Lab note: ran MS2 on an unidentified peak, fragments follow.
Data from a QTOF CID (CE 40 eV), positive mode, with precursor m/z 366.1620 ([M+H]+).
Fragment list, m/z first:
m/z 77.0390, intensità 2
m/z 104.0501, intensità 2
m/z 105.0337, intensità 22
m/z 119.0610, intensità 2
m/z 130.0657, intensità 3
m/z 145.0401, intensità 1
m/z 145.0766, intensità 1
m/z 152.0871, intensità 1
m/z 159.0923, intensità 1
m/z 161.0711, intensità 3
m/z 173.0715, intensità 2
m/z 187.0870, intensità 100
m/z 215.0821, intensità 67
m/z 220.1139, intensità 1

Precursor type [M+H]+; M(neutral) = 366.1620 - 1.0073 = 365.1547 Da.
Taking C21H20FN3O2 from the 73 candidates at 10 ppm (+2.1 ppm error, RDBE 13).
Can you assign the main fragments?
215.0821 C12H11N2O2+, loss of C9H10FN
187.0870 C11H11N2O+, loss of C10H10FNO
Annotation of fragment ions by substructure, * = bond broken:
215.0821 *C(=O)CCCc1nnc(-c2ccccc2)o1
187.0870 *CCCc1nnc(-c2ccccc2)o1
It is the C21H20FN3O2 compound drawn as c1cc(F)cc2c1CCCN2C(=O)CCCc1nnc(-c2ccccc2)o1.
